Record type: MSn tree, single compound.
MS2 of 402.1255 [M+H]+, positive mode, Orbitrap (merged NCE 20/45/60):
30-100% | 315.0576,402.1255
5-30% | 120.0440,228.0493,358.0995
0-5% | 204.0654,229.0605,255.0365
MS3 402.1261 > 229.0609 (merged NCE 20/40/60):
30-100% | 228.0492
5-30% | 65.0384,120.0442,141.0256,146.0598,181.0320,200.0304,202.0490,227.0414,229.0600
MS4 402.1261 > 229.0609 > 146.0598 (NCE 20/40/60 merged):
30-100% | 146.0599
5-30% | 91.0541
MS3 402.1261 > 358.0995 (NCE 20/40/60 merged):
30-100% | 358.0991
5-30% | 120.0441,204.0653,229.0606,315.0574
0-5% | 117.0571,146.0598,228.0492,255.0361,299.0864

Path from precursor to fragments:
C20H18F2N3O4+ -(C8H9F2NO)-> C12H9N2O3+
C20H18F2N3O4+ -(C2H4O)-> C18H14F2N3O3+
1. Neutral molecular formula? C20H17F2N3O4
2. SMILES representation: C1COCCN1c1nc2cc(C(=O)OC)ccc2c(=O)n1-c1cc(F)cc(F)c1
3. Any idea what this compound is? METHYL 3-(3,5-DIFLUOROPHENYL)-2-(MORPHOLIN-4-YL)-4-OXO-3,4-DIHYDROQUINAZOLINE-7-CARBOXYLATE
